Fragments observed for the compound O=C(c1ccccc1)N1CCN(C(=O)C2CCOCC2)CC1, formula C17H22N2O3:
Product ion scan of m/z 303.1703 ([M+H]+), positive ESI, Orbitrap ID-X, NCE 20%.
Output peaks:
m/z 85.0648:12, 105.0335:49, 191.1180:100, 303.1705:27
